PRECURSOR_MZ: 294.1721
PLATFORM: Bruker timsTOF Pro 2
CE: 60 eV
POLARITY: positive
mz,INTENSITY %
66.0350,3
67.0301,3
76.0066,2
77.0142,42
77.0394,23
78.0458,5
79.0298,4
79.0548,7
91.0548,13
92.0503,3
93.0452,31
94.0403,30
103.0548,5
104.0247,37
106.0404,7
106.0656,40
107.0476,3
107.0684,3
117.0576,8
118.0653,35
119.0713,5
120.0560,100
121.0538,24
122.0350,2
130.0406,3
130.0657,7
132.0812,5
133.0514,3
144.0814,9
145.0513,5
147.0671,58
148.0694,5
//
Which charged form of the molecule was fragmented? [M+H]+. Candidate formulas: C14H28FNS2 (+0.4 ppm), C17H19N5 (+2.7 ppm), C12H25FN3O2P (-6.9 ppm); 15 CHNOPSFCl formulas within 10 ppm. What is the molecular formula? C17H19N5. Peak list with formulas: 147.0671 C7H7N4+, 120.0560 C6H6N3+, 77.0142 C4HN2+. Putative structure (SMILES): CCC1CN(c2ccccc2)CCN1c1cnc(C#N)cn1.
